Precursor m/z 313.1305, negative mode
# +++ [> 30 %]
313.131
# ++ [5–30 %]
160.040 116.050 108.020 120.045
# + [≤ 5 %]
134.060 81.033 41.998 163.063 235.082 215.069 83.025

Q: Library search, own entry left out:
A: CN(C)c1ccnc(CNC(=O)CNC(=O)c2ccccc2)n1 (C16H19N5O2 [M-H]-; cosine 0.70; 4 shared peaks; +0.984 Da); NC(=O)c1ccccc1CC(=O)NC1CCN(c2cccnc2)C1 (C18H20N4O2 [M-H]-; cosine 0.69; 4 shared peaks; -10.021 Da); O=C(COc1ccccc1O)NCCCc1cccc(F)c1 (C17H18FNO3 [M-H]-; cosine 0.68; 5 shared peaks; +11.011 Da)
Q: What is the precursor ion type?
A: [M-H]-
Q: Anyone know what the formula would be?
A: C16H18N4O3
Q: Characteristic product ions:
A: 41.998 = cyanate
Q: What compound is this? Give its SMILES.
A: c1(NC(=O)CNC(=O)c2ccccc2)cnn(C2CCOC2)c1
Q: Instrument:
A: Orbitrap ID-X
Q: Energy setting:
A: stepped or merged NCE 20/45/60
